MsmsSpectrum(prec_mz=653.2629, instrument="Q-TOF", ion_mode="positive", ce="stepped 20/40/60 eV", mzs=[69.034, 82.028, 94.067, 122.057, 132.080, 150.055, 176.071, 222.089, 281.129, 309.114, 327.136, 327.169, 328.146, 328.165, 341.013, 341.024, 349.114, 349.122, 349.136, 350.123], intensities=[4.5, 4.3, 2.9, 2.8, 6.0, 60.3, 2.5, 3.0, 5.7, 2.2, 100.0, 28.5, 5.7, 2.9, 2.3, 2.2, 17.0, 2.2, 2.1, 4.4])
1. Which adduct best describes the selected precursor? [2M+H]+
2. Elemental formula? C18H18N2O4
3. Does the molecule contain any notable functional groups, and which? carboxylic acid, amide, benzene ring
4. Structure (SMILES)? Cc1noc(C2CC2)c1C(=O)N1Cc2ccccc2C(C(=O)O)C1
